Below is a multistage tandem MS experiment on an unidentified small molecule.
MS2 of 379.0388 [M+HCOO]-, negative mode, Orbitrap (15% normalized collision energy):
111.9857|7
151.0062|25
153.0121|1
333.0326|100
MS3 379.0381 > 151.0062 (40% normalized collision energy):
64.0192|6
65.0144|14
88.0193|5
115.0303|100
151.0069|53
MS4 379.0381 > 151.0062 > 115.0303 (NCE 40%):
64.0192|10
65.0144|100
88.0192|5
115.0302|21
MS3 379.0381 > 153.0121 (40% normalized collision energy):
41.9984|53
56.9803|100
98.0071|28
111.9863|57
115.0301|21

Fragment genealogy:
C14H12ClN6O3S- -(C8H7ClN4O2)-> C6H5N2OS-
{"formula": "C13H11ClN6OS", "smiles": "Cc1ncc(CNC(=O)c2ccc(-n3cnnn3)cc2Cl)s1"}
